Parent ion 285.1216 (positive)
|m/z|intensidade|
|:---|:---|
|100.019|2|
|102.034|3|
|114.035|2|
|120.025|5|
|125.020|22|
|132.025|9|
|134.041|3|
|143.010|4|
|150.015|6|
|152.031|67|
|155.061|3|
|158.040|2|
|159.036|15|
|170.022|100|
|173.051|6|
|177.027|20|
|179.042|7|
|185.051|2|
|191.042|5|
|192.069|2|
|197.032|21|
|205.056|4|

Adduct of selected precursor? [M+H]+. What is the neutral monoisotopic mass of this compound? 284.1136. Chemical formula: C14H15F3N2O. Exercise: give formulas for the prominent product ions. 197.032 C9H4F3N2+, 179.042 C9H5F2N2+, 173.051 C10H6FN2+, 170.022 C8H3F3N+, 159.036 C9H4FN2+, 152.031 C8H4F2N+, 150.015 C8H2F2N+, 125.020 C7H3F2+. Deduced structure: c1(C#N)ccc(C(F)(F)F)c(N2CCC(C)C(O)C2)c1. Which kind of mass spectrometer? Bruker timsTOF Pro 2. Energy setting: 60 eV. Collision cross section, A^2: 159.4.
